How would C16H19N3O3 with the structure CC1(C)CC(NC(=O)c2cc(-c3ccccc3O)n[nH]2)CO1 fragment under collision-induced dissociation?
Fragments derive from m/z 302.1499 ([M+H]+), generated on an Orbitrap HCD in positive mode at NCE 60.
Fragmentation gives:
TALL (> 30 %):
205.0609
MEDIUM (5–30 %):
79.0538,81.0694,103.0538,131.0488,132.0441,187.0502
SHORT (≤ 5 %):
104.0491,173.0709
